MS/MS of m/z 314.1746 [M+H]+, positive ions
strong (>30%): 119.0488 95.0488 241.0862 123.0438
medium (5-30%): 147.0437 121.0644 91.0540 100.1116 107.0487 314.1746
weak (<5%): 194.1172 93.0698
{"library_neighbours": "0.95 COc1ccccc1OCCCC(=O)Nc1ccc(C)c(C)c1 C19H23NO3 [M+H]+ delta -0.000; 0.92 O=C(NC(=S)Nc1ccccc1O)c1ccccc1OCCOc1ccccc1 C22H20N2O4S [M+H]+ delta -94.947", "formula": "C19H23NO3", "rdbe": "9", "smiles": "CCN(CC)C(=O)c1ccccc1OCCOc1ccccc1", "instrument": "Orbitrap ID-X", "collision_energy": "NCE 30%"}
